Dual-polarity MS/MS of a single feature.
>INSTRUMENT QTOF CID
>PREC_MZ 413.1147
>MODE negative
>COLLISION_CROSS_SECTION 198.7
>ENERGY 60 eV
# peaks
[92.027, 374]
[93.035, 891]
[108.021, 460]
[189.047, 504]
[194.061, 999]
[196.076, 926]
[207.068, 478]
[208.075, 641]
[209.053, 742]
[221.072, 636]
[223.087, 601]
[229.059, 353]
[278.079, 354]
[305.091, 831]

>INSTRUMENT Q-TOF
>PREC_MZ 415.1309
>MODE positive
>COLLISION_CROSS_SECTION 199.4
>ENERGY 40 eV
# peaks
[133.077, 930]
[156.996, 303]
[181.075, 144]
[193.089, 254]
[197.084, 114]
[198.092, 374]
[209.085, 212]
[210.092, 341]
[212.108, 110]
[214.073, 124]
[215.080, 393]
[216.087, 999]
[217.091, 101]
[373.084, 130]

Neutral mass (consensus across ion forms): 414.1220 from 413.1147 as [M-H]-; 414.1236 from 415.1309 as [M+H]+
1. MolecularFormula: C19H21F3N2O3S
2. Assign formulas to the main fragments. from the [M+H]+ precursor, 373.084 C16H16F3N2O3S+, 215.080 C10H10F3N2+, 156.996 C6H5O3S+
3. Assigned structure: CC(C)Oc1ccc(S(=O)(=O)Nc2cccc3c2CN(CC(F)(F)F)C3)cc1
4. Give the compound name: 4-(propan-2-yloxy)-N-[2-(2,2,2-trifluoroethyl)-2,3-dihydro-1H-isoindol-4-yl]benzene-1-sulfonamide
